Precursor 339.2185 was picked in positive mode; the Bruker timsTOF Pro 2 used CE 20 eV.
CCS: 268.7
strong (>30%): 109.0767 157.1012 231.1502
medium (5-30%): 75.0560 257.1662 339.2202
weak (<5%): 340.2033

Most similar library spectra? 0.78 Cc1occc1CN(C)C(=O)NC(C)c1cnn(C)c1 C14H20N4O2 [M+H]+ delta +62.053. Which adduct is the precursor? [M+H]+. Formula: C20H26N4O. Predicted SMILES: CC(c1cnn(C)c1)N(C)C(=O)NC1CC2CCCc3cccc1c32. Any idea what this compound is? 3-(1,2,2a,3,4,5-hexahydroacenaphthylen-1-yl)-1-methyl-1-[1-(1-methyl-1H-pyrazol-4-yl)ethyl]urea.
